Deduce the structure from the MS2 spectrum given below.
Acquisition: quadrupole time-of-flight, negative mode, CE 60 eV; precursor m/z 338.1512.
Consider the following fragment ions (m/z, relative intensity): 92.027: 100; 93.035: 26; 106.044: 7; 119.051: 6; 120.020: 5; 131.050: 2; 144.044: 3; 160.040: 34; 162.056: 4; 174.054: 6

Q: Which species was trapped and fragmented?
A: [M-H]-
Q: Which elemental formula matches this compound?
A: C19H21N3O3
Q: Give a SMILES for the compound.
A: C#CCOc1ccc(C(=O)NC2CCOC(c3ccnn3C)C2)cc1
Q: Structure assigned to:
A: N-[2-(1-methyl-1H-pyrazol-5-yl)oxan-4-yl]-4-(prop-2-yn-1-yloxy)benzamide
